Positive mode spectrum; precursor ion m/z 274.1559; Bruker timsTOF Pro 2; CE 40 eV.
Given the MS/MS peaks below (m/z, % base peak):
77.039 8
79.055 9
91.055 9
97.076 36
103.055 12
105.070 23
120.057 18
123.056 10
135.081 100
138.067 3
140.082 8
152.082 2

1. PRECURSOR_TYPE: [M+H]+
2. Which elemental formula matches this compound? C15H19N3O2
3. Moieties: amide; methoxy; benzene ring; pyrazole
4. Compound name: N-[(3-methoxy-4-methylphenyl)methyl]-1,3-dimethyl-1H-pyrazole-5-carboxamide
5. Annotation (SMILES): COc1cc(CNC(=O)c2cc(C)nn2C)ccc1C
